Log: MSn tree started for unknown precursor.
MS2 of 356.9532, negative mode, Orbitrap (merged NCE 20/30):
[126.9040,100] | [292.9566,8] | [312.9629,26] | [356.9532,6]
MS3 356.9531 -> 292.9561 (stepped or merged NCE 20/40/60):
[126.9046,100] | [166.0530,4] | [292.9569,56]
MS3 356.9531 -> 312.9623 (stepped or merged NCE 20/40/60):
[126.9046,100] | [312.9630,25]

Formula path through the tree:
C12H7FIN2O2- -(CHFO2)-> C11H6IN2-
C12H7FIN2O2- -(CO2)-> C11H7FIN2-
By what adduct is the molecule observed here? [M-H]-
Which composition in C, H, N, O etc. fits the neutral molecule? C12H8FIN2O2
Candidate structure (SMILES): c1cc(I)cc(F)c1Nc1cnccc1C(=O)O
